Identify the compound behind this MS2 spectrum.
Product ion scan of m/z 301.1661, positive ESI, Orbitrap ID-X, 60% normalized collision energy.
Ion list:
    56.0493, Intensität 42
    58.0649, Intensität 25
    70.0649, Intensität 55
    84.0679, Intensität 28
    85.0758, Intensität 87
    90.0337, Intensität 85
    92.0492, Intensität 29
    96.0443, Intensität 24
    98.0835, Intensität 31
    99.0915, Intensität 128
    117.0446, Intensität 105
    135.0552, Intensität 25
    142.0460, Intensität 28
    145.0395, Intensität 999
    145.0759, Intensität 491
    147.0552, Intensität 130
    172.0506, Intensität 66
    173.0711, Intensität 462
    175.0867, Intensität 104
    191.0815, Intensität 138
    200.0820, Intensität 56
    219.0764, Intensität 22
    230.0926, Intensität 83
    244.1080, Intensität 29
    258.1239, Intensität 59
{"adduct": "[M+H]+", "precursor_ion": "C16H21N4O2+", "fragments": "175.0867 C10H11N2O+, 173.0711 C10H9N2O+, 147.0552 C8H7N2O+, 145.0759 C9H9N2+, 145.0395 C8H5N2O+, 117.0446 C7H5N2+, 99.0915 C5H11N2+, 85.0758 C4H9N2+", "formula": "C16H20N4O2", "smiles": "CCn1c(=O)c(C(=O)N2CCN(C)CC2)nc2ccccc21", "name": "1-ETHYL-3-(4-METHYLPIPERAZINE-1-CARBONYL)-1,2-DIHYDROQUINOXALIN-2-ONE"}
